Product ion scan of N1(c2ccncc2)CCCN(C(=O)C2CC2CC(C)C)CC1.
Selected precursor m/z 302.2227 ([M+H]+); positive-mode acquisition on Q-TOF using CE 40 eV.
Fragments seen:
m/z             norm. int. %
178.1347        100
302.2237        63
121.0769        49
135.0926        24
84.0818         23
107.0613        16
133.0768        15
208.1704        13
97.1022         8
125.0968        5
95.0613         4
150.1043        3
138.0927        3
161.1076        2
152.1433        2
CCS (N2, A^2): 173.8
